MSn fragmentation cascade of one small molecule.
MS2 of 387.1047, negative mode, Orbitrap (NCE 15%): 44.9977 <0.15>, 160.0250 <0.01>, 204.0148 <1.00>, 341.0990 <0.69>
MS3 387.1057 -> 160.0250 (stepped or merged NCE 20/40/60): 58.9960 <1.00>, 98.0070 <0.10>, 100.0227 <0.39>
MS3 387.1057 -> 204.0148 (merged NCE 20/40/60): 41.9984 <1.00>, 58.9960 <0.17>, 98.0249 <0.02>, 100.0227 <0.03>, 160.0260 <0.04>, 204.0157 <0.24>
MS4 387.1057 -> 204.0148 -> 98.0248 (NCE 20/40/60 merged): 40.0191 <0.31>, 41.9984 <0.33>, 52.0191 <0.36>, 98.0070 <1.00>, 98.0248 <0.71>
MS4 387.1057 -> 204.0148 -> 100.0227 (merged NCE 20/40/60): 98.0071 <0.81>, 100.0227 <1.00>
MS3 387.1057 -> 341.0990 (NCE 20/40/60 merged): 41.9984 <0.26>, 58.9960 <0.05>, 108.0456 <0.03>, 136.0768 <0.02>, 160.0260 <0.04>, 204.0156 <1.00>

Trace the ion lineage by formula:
C16H23N2O5S2- -(C9H13NO3)-> C7H10NO2S2- -(C3H6S2)-> C4H4NO2-
C16H23N2O5S2- -(C9H13NO3)-> C7H10NO2S2- -(C3H4O2S)-> C4H6NS-
C16H23N2O5S2- -(CH2O2)-> C15H21N2O3S2-
What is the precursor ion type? [M+HCOO]-
Molecular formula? C15H22N2O3S2
Give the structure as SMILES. CCOc1ccccc1NC(=O)NCC1(O)CSCCSC1
